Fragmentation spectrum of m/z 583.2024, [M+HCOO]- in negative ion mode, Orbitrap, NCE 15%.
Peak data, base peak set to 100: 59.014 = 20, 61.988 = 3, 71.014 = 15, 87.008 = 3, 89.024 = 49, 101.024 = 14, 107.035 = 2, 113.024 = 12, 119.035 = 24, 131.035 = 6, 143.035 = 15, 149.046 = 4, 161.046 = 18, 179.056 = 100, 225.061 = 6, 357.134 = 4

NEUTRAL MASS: 538.2050
FORMULA: C26H34O12
RDBE: 10
GROUPS: phenol; alcohol; methoxy; glycoside; benzene ring
SMILES: COc1cc(C2OCC(C(OC3OC(CO)C(O)C(O)C3O)c3ccc(O)c(OC)c3)C2CO)ccc1O
NAME: Tanegoside (Not validated)
